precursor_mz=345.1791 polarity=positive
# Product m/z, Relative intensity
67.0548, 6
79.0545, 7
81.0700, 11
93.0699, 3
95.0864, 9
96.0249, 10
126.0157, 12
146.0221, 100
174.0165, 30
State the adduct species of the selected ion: [M+H]+. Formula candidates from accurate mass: C9H26Cl2N10 (-0.2 ppm), C17H23F3N2O2 (+1.9 ppm), C13H25N6O3P (-2.2 ppm), C15H20N8O2 (+2.6 ppm), C13H30FN2O3PS (+5.7 ppm); 51 CHNOPSFCl formulas within 10 ppm. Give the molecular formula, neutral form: C17H23F3N2O2. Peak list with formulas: 174.0165 C7H3F3NO+; 146.0221 C6H3F3N+; 95.0864 C7H11+; 81.0700 C6H9+; 79.0545 C6H7+. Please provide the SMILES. O=C(NCC(CO)CC1CCCCC1)c1ccc(C(F)(F)F)nc1. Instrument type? Bruker timsTOF Pro 2. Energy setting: 60 eV. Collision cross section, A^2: 188.1.
